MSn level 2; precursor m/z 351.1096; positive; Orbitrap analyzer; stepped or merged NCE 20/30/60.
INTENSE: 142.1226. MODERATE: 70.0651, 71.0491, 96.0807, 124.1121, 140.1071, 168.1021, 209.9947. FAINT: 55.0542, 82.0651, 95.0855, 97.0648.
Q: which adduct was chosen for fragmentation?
[M+H]+
So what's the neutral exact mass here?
350.1024
Molecular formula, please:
C13H17F3N4O2S
Determine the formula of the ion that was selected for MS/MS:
C13H18F3N4O2S+
Notable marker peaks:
70.0651 = pyrrolinium (proline/pyrrolidine immonium)
Propose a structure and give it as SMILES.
O=C(Nc1nnc(CC(F)(F)F)s1)N1CCCC1C1CCCO1
